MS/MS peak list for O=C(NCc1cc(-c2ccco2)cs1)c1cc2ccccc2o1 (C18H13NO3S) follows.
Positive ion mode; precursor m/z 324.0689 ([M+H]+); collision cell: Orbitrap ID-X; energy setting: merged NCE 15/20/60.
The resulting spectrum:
**> 30 %** 163.0209 [C9H7OS+]
**5–30 %** 91.0539 [C7H7+], 97.0103 [C5H5S+], 119.0489 [C8H7O+], 135.0261 [C8H7S+], 145.0281 [C9H5O2+], 174.0548 [C10H8NO2+]
**≤ 5 %** 89.0383 [C7H5+], 134.0183 [C8H6S+], 324.0657
